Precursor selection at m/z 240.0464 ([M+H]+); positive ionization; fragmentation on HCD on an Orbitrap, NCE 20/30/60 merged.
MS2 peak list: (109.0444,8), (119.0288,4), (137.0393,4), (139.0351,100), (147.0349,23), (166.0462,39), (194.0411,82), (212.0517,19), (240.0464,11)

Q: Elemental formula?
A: C11H7F2NO3
Q: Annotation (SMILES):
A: O=C(O)Cc1coc(-c2ccc(F)c(F)c2)n1
